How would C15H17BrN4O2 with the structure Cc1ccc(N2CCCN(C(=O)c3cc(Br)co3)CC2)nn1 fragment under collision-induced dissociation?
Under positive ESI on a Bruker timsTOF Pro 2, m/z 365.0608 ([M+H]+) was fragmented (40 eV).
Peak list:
122.072 / 27
136.088 / 13
148.088 / 13
150.103 / 58
172.924 / 100
191.093 / 6
201.950 / 21
219.125 / 13
229.981 / 19
322.020 / 8
365.062 / 21
